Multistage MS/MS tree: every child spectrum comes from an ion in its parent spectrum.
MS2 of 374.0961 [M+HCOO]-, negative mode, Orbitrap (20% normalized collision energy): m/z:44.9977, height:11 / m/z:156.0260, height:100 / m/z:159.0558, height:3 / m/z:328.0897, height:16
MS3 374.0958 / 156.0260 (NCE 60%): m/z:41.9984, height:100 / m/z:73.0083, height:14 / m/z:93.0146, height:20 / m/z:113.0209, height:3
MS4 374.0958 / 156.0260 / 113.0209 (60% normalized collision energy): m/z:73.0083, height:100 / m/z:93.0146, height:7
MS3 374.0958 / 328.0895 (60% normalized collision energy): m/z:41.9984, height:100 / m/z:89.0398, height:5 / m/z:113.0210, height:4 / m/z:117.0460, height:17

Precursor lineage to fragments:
C18H14F2N3O4-, minus CH2O2 gives C17H12F2N3O2-
Q: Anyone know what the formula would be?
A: C17H13F2N3O2
Q: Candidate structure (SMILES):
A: O=C(NCCc1nnc(-c2ccccc2)o1)c1ccc(F)c(F)c1
